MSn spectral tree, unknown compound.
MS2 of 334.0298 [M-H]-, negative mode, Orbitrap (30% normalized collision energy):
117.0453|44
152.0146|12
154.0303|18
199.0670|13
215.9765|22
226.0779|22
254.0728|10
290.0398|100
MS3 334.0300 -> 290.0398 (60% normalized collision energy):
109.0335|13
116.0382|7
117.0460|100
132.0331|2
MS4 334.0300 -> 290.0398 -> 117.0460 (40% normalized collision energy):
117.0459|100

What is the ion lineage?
C14H9FN3O4S- -(CO2)-> C13H9FN3O2S- -(C6H4FNO2S)-> C7H5N2-
1. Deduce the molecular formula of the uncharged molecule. C14H10FN3O4S
2. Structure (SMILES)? O=C(O)c1cc(F)ccc1NS(=O)(=O)c1c[nH]c2ncccc12
